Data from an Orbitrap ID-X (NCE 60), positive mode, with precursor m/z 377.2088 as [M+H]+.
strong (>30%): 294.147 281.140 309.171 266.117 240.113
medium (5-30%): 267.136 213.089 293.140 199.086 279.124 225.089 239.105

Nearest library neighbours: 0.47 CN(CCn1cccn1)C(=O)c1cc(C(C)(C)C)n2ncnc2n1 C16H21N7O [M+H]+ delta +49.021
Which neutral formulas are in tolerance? C19H33ClO5 (-0.3 ppm), C21H24N6O (+1.0 ppm), C11H30F2N8S2 (+3.3 ppm), C20H29ClN4O (-3.9 ppm); 31 CHNOPSFCl formulas within 5 ppm
So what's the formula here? C21H24N6O
Index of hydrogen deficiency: 13
Suggested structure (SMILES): COc1ccccc1-c1c(C)nn2c(NCCCn3ccnc3)cc(C)nc12
